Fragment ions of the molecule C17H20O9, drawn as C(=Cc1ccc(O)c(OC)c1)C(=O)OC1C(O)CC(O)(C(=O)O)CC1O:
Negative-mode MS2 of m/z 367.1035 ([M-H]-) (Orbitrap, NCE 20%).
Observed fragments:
173.045, 1.000 C7H9O5- | 193.050, 0.161 C10H9O4- | 367.102, 0.075 C17H19O9- | 155.034, 0.034 C7H7O4-
